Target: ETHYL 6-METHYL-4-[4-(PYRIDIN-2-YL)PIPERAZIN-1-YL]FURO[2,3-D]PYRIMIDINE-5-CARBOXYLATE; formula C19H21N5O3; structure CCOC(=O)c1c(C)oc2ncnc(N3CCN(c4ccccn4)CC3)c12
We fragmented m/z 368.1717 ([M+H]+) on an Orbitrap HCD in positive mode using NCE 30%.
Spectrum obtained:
121.0758,14% C7H9N2+; 147.0915,6% C9H11N2+; 220.0718,44% C10H10N3O3+; 248.1030,100% C12H14N3O3+; 368.1718,12% C19H22N5O3+
